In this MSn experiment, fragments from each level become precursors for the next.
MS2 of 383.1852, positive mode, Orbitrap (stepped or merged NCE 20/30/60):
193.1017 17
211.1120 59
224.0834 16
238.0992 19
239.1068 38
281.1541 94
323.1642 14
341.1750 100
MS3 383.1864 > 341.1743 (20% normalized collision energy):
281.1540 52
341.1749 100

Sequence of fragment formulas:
C23H27O5+ -(C2H2O)-> C21H25O4+
Adduct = [M+H-2H2O]+
Formula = C23H30O7
Smiles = C(C)(=O)OC1C(O)c2cc(C(C)C)cc(O)c2C2(C)C(=O)CCC(C)(C(=O)OC)C12
